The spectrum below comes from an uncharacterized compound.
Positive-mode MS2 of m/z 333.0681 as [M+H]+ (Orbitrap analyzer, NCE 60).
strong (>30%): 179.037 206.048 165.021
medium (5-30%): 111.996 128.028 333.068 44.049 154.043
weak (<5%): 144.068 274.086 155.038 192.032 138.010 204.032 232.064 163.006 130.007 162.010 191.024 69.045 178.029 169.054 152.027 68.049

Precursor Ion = C14H14ClN6S+
Fragments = 206.048 C10H9ClN3+; 165.021 C8H6ClN2+; 111.996 C3H2N3S+
Formula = C14H13ClN6S
Groups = aniline nitrogen; benzene ring; piperazine; pyrimidine; aryl chloride
Smiles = Clc1ccc2ncnc(N3CCN(c4cnsn4)CC3)c2c1
